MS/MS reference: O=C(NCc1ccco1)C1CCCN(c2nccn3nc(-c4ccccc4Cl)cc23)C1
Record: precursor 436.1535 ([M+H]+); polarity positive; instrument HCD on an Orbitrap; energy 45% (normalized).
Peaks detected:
[m/z 339.1005 (100) | m/z 81.0334 (74) | m/z 246.0430 (32) | m/z 94.0650 (22) | m/z 311.1061 (21) | m/z 121.0648 (15) | m/z 67.0541 (9) | m/z 53.0385 (8) | m/z 321.0902 (7) | m/z 178.0664 (4) | m/z 436.1534 (3) | m/z 42.0338 (3) | m/z 192.1020 (2) | m/z 322.0743 (2)]
